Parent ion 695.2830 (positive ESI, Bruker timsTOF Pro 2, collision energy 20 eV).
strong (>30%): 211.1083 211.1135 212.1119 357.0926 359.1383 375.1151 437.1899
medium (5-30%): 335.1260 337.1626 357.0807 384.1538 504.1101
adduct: [2M+Na]+
formula: C20H20N2O3
precursor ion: C40H40N4NaO6+
smiles: CCOc1ccc(C(NC(=O)c2ocnc2C)c2ccccc2)cc1
